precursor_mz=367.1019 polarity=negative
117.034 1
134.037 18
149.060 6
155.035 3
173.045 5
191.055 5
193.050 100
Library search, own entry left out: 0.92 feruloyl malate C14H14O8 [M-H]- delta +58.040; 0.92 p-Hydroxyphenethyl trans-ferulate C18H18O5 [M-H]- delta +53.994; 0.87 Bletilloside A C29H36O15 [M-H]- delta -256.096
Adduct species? [M-H]-
So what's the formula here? C17H20O9
Exercise: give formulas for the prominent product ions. 193.050 C10H9O4-, 191.055 C7H11O6-, 173.045 C7H9O5-, 149.060 C9H9O2-, 134.037 C8H6O2-
Based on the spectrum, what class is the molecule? Alcohols and polyols
Assign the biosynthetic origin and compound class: Shikimates and Phenylpropanoids > Phenylpropanoids (C6-C3) > Cinnamic acids and derivatives
2D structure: COc1cc(C=CC(=O)OC2CC(O)(C(=O)O)CC(O)C2O)ccc1O
MS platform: Orbitrap ID-X
CE: 30% (normalized)
